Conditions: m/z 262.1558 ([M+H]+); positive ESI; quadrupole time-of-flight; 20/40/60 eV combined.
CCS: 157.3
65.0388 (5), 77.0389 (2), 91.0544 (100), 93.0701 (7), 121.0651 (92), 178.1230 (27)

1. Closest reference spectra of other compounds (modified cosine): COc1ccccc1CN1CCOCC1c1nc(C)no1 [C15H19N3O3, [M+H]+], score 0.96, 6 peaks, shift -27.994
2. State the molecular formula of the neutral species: C14H19N3O2
3. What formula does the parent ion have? C14H20N3O2+
4. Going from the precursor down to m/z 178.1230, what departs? C3H4N2O
5. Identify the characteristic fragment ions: 91.0544 = benzyl/tropylium
6. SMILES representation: COc1ccccc1CN(C)C(C)c1nc(C)no1
7. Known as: [(2-methoxyphenyl)methyl](methyl)[1-(3-methyl-1,2,4-oxadiazol-5-yl)ethyl]amine
